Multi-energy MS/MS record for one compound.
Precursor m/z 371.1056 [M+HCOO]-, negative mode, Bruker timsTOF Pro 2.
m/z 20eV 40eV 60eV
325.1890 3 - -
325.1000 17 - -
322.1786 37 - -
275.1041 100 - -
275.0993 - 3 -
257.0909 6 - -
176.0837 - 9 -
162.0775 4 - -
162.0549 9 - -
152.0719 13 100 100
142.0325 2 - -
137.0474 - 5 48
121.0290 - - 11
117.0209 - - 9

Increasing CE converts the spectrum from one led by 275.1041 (C14H15N2O4-) to one led by 152.0719 (C8H10NO2-).
What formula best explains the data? C15H16F2N2O4. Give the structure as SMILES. FC(F)Oc1cc(OC)ccc1CNC(=O)NCc1ccco1.
